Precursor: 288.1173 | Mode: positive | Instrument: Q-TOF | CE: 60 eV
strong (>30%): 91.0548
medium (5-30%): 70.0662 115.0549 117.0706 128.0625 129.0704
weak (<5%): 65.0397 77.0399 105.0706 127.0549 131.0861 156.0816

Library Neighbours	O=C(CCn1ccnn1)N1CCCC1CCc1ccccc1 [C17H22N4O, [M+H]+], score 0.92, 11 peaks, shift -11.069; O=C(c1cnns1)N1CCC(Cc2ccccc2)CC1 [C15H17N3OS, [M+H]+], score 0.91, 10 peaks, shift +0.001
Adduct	[M+H]+
Neutral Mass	287.1092
Formula	C15H17N3OS
Groups	amide; benzene ring; pyrrolidine
Smiles	O=C(c1cnns1)N1CCCC1CCc1ccccc1
